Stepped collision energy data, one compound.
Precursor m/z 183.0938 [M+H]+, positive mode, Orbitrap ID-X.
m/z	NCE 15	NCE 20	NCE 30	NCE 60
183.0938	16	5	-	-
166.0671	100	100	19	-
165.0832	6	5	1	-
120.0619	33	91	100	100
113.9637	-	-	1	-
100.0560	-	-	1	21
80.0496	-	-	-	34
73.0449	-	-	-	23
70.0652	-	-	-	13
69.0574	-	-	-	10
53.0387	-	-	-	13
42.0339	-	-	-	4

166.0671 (C6H10F2NO2+) dominates at low energy and 120.0619 (C5H8F2N+) at high energy.
- Neutral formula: C6H12F2N2O2
- Can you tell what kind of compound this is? Carboxylic acids and derivatives / Amino acids, peptides, and analogues
- Substance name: Eflornithine
- Report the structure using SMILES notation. NCCCC(N)(C(=O)O)C(F)F
